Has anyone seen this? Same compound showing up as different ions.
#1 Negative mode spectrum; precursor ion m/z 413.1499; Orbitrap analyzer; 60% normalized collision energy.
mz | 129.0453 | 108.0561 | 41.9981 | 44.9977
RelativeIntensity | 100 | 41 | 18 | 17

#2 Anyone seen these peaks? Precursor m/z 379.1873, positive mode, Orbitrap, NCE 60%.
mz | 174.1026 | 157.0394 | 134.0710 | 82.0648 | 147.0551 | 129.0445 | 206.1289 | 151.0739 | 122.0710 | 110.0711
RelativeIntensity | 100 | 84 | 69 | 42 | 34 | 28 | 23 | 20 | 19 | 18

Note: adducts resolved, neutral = 378.1805 from 413.1499 as [M+Cl]-; 378.1800 from 379.1873 as [M+H]+.
1. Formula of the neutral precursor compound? C20H22N6O2
2. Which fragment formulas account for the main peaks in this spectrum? from the [M+H]+ precursor, 174.1026 C10H12N3+, 157.0394 C9H5N2O+, 147.0551 C8H7N2O+, 134.0710 C7H8N3+, 82.0648 C5H8N+
3. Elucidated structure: c1c(C(=O)NCC2CC(OC)CN2c2cc(C)ncn2)cnc2cnccc12
